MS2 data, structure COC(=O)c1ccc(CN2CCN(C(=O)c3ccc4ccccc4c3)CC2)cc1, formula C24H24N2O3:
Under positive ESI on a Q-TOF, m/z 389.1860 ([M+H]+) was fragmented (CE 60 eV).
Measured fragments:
(127.055) 100 = C10H7+ | (155.050) 24 = C11H7O+ | (121.065) 5 = C8H9O+
Ion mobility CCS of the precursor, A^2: 207.2
